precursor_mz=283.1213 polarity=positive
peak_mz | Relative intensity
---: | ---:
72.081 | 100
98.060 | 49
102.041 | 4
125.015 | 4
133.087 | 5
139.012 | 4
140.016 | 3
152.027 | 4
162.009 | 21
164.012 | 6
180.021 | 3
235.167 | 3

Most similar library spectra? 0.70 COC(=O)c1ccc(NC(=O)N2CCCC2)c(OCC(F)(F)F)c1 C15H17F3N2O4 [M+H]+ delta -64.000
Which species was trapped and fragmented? [M+H]+
Which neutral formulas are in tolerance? C11H22O6S (+1.1 ppm), C14H19ClN2O2 (+1.8 ppm), C10H17F3N4S (+5.0 ppm), C12H23FO2S2 (+5.9 ppm); 28 CHNOPSFCl formulas within 10 ppm
What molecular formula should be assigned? C14H19ClN2O2
Exercise: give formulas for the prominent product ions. 162.009 C9H5ClN+; 133.087 C9H11N+; 125.015 C7H6Cl+; 98.060 C5H8NO+; 72.081 C4H10N+
How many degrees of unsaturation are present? 6
Identity: 1-[2-(4-chlorophenyl)-2-methoxyethyl]-3-cyclopropyl-3-methylurea
Annotated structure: COC(CNC(=O)N(C)C1CC1)c1ccc(Cl)cc1
Which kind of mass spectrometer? Bruker timsTOF Pro 2
Energy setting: 40 eV
CCS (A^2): 165.6
